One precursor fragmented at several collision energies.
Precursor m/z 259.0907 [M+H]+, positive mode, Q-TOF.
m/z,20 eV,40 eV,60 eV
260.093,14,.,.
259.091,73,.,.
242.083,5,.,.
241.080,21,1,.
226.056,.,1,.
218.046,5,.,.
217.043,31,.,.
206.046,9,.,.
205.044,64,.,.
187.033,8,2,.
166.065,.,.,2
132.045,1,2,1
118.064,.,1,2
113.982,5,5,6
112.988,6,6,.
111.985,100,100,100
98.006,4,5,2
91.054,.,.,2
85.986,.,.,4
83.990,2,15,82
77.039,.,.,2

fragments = 241.080 C14H13N2S+; 217.043 C11H9N2OS+; 205.044 C10H9N2OS+; 111.985 C4H2NOS+; 83.990 C3H2NS+
formula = C14H14N2OS
smiles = C=CCCc1ccccc1NC(=O)c1cscn1
